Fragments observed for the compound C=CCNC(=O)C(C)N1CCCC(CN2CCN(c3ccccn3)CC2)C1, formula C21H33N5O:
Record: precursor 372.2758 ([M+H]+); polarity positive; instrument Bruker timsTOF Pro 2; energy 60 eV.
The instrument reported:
# +++ above 30% of base peak
121.0765 [C7H9N2+]	147.0922 [C9H11N2+]
# ++ 5-30%
72.0808 [C4H10N+]	112.1122 [C7H14N+]	78.0338 [C5H4N+]	119.0607 [C7H7N2+]	124.1124 [C8H14N+]	82.0652 [C5H8N+]
Collision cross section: 192.4
